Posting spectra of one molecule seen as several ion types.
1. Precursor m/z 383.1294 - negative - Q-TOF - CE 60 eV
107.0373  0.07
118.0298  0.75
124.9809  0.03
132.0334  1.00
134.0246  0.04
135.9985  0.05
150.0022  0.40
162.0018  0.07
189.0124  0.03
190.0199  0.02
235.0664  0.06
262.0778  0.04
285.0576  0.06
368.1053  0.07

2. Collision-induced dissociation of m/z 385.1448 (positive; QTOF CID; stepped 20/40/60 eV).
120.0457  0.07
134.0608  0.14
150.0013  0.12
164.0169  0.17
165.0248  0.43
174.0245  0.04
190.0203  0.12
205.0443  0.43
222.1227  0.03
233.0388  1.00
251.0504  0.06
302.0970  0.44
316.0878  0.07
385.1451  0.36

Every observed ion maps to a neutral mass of 384.1367 from 383.1294 as [M-H]-, 384.1375 from 385.1448 as [M+H]+.
1. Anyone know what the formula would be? C18H20N6O2S
2. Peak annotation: from the [M-H]- precursor, 368.1053 C17H16N6O2S-; 162.0018 C8H4NOS-; 150.0022 C7H4NOS-; 135.9985 C5H2N3S-; 107.0373 C4H3N4-
3. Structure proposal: COc1ccc(Nc2nc(C(=O)N3CCCC3c3nncn3C)cs2)cc1
